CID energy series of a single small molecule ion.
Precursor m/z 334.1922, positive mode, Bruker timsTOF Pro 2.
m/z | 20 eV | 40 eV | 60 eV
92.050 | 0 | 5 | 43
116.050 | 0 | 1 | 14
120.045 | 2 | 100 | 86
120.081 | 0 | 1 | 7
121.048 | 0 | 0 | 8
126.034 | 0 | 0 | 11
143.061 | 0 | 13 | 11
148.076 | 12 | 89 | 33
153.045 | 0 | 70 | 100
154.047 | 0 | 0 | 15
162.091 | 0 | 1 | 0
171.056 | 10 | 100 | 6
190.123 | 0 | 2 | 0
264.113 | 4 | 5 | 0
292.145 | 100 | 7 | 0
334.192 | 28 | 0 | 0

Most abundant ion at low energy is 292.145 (C18H18N3O+); at high energy it is 153.045 (C10H5N2+).
Adduct: [M+H]+
Formula: C21H23N3O
Smiles: C(#N)c1ccc2c(c1)N(C(=O)c1ccc(N(CC)C(C)C)cc1)CC2
